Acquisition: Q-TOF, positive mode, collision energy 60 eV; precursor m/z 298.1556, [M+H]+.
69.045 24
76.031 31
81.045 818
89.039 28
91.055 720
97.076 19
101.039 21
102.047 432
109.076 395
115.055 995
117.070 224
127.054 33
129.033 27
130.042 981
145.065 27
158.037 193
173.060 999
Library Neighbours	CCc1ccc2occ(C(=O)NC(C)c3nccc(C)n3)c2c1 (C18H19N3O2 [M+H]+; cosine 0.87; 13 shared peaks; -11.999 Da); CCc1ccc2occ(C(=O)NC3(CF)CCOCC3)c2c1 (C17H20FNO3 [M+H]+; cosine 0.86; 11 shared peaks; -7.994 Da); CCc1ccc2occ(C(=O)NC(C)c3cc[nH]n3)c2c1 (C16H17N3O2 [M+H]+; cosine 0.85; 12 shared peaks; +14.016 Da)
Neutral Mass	297.1477
Formula	C17H19N3O2
Fragments	173.060 C11H9O2+; 127.054 C10H7+; 117.070 C9H9+; 115.055 C9H7+; 109.076 C6H9N2+; 102.047 C8H6+; 91.055 C7H7+; 81.045 C4H5N2+
Diagnostic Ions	91.055 = benzyl/tropylium
Smiles	C(C)c1ccc2occ(C(=O)NCc3nccn3CC)c2c1
Name	5-ethyl-N-[(1-ethyl-1H-imidazol-2-yl)methyl]-1-benzofuran-3-carboxamide
